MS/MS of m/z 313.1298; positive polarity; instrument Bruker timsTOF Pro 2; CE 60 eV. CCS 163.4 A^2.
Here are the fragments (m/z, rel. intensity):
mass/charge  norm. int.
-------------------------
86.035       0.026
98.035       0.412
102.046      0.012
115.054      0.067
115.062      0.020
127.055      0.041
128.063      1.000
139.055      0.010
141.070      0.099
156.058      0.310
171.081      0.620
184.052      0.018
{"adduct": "[M+H]+", "neutral_mass": "312.1222", "precursor_ion": "C16H17N4O3+", "fragments": "171.081 C12H11O+; 128.063 C10H8+; 98.035 C3H4N3O+", "formula": "C16H16N4O3", "rdbe": "11", "groups": "amide; methoxy; benzene ring", "name": "2-(7-methoxynaphthalen-1-yl)-N-[(5-oxo-4,5-dihydro-1H-1,2,4-triazol-3-yl)methyl]acetamide", "smiles": "COc1ccc2cccc(CC(=O)NCc3n[nH]c(=O)[nH]3)c2c1"}
